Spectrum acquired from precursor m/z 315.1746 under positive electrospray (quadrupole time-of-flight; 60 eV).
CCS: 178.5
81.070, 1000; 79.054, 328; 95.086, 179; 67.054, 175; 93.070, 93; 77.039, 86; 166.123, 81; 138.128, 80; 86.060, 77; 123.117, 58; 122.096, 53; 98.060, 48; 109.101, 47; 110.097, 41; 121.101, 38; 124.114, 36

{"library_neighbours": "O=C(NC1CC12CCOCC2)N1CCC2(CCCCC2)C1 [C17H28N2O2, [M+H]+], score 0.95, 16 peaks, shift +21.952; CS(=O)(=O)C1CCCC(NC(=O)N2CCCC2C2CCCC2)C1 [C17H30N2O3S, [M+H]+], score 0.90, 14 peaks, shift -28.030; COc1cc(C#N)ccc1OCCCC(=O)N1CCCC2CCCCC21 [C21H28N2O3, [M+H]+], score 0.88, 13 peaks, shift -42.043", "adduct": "[M+H]+", "neutral_mass": "314.1664", "candidate_formulas": "C12H27FN2O4S (-0.7 ppm), C23H22O (+0.8 ppm), C15H26N2O3S (+2.9 ppm), C11H25F2N4O2P (-3.2 ppm); 32 CHNOPSFCl formulas within 10 ppm", "formula": "C15H26N2O3S", "rdbe": "4", "smiles": "O=C(NCC1CCS(=O)(=O)C1)N1CCC2(CCCCC2)C1"}
